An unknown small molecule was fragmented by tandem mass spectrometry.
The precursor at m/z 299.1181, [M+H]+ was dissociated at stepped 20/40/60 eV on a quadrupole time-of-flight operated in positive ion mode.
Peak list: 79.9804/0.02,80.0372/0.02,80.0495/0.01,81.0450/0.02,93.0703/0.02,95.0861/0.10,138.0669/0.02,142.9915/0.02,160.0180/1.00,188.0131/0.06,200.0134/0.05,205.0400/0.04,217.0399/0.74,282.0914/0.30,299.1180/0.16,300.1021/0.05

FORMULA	C12H18N4O3S
SMILES	CC1(C)C2CN(C(=O)Cn3cc(S(N)(=O)=O)cn3)CC21
